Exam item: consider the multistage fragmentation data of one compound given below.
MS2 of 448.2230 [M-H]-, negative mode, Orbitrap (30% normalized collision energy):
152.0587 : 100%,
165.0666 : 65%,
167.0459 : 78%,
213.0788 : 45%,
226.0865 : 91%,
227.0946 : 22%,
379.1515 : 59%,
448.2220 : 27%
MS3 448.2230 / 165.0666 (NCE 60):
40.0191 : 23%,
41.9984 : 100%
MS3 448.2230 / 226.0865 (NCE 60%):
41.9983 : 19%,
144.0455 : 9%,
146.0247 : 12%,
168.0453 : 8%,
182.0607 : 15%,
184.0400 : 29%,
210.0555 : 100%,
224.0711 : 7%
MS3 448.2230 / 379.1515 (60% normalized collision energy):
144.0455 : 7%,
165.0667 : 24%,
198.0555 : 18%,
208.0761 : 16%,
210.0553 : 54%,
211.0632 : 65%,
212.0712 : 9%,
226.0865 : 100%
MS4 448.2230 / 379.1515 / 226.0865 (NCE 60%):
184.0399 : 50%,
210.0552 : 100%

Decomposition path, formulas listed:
C26H30N3O4-, minus C18H21NO2 gives C8H9N2O2-
C26H30N3O4-, minus C12H18N2O2 gives C14H12NO2-
C26H30N3O4-, minus C5H9 gives C21H21N3O4-, minus C7H9N2O2 gives C14H12NO2-
formula: C26H31N3O4
class: Benzopyrans / 1-benzopyrans
smiles: C=CC(C)(C)C1(CC2NC(=O)C3CCCN3C2=O)C(=O)Nc2cc3c(cc21)C=CC(C)(C)O3
name: Asperversiamide H
main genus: Aspergillus
